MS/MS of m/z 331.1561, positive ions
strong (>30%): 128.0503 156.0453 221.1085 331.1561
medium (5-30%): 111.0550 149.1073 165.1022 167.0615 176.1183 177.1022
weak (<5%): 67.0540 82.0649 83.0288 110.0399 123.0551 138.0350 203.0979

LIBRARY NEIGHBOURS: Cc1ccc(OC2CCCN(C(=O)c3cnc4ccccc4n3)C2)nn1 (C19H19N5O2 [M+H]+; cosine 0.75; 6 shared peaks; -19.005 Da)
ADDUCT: [M+H]+
FORMULA: C17H19FN4O2
SMILES: Cc1ccc(OCC2CCN(C(=O)c3cc(C)c(F)cn3)C2)nn1
INSTRUMENT: Orbitrap ID-X
COLLISION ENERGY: stepped or merged NCE 20/30/60
